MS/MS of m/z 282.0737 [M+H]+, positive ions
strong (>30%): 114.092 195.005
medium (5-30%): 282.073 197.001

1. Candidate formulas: C5H12F4N5O2P (-0.2 ppm), C6H13Cl2N9 (-2.4 ppm), C12H15N3OS2 (+2.7 ppm), C8H15N3O6S (-6.2 ppm), C10H6F3N7 (+9.8 ppm); 42 CHNOPSFCl formulas within 10 ppm
2. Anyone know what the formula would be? C12H15N3OS2
3. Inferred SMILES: c1nc(SCCN2CCOCC2)c2sccc2n1
4. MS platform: Bruker timsTOF Pro 2
5. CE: 20 eV
6. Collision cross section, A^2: 157.9
